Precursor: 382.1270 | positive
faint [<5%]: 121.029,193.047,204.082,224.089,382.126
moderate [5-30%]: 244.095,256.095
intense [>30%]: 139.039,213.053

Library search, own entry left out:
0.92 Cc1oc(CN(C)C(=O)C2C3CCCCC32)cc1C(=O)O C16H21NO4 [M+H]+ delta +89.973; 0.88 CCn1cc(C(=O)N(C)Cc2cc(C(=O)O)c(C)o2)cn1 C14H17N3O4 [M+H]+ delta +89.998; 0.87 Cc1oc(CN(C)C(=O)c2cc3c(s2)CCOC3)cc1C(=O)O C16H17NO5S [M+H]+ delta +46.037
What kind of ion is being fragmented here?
[M+H]+
Which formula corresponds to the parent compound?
C19H18F3NO4
Precursor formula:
C19H19F3NO4+
SMILES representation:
Cc1oc(CN(C)C(=O)C2CC2c2ccccc2C(F)(F)F)cc1C(=O)O
MS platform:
Bruker timsTOF Pro 2
CE:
20 eV
CCS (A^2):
183.4
